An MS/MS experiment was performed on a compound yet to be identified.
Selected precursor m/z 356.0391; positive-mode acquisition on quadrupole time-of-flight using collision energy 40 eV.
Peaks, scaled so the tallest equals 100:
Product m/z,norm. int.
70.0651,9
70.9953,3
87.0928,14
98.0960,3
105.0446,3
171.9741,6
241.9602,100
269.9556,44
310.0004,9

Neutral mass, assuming [M+H]+: 356.0391 - 1.0073 = 355.0318 Da.
Elemental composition C15H15Cl2N3OS (+1.5 ppm, RDBE 9), picked from 130 formulas within 10 ppm.
Top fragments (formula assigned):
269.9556 C11H6Cl2NOS+, loss of C4H10N2
241.9602 C10H6Cl2NS+, loss of C5H10N2O
87.0928 C4H11N2+, loss of C11H5Cl2NOS
70.0651 C4H8N+, loss of C11H8Cl2N2OS; pyrrolinium (proline/pyrrolidine immonium)
Fragment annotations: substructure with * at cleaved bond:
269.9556 *C(=O)Cc1csc(-c2ccc(Cl)cc2Cl)n1
241.9602 *Cc1csc(-c2ccc(Cl)cc2Cl)n1
87.0928 *N1CCC(N)C1
Candidate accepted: c1c(Cl)ccc(-c2nc(CC(=O)N3CCC(N)C3)cs2)c1Cl, C15H15Cl2N3OS.
